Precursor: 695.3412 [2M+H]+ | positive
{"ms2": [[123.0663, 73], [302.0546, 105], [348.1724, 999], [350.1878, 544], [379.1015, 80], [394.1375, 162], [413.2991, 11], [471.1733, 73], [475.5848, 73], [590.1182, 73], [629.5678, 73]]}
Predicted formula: C18H25N3O2S. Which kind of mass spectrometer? Bruker timsTOF Pro 2. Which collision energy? 40 eV. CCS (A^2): 252.4.
